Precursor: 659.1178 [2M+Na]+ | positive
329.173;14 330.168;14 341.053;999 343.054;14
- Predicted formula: C16H12F2N2OS
- Parent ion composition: C32H24F4N4NaO2S2+
- MS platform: Bruker timsTOF Pro 2
- CE: 20/40/60 eV combined
- Collision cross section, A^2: 242.7
